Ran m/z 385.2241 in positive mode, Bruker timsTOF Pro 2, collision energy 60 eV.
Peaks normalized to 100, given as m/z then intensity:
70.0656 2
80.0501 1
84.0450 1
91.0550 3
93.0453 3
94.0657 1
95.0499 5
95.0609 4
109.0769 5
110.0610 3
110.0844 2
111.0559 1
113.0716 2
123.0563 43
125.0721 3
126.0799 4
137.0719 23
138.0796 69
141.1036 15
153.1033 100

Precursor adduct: [M+H]+. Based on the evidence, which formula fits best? C21H28N4O3. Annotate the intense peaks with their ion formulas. 153.1033 C8H13N2O+, 138.0796 C7H10N2O+, 123.0563 C6H7N2O+. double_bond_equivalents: 10. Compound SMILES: CCc1nn(C)c(OC)c1CNC(=O)C1CCCN1C(=O)Cc1ccccc1.
